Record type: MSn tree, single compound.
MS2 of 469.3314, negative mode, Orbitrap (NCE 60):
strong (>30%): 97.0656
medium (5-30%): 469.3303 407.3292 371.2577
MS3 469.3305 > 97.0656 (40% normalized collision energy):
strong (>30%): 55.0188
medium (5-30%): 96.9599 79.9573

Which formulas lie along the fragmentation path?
C30H45O4- -(C24H36O3)-> C6H9O-
adduct: [M-H]-
formula: C30H46O4
smiles: CC12CCC3=C(CCC4C(C)(C)C(=O)CCC34C)C1(C)CCC2C(CO)CCC=C(C)C(=O)O
